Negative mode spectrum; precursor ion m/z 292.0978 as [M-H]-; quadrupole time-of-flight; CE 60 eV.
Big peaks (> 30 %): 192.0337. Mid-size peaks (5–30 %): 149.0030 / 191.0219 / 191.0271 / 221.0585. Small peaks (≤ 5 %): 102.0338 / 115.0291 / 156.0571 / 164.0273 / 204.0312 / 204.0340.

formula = C13H16ClN5O
smiles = CCNC(=O)NCCc1nc(-c2ccc(Cl)cc2)n[nH]1
name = 1-{2-[3-(4-chlorophenyl)-1H-1,2,4-triazol-5-yl]ethyl}-3-ethylurea
